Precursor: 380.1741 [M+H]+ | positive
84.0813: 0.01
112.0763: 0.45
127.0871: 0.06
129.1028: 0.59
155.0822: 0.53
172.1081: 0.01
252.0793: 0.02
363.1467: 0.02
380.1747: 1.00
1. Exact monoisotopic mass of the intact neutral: 379.1663
2. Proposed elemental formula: C19H26ClN3O3
3. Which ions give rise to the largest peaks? 155.0822 C7H11N2O2+, 129.1028 C6H13N2O+, 127.0871 C6H11N2O+, 112.0763 C6H10NO+
4. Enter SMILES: NC(=O)C1CCN(C(=O)NCC2(c3cccc(Cl)c3)CCOCC2)CC1
5. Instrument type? Bruker timsTOF Pro 2
6. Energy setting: 20 eV
7. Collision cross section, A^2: 185.4
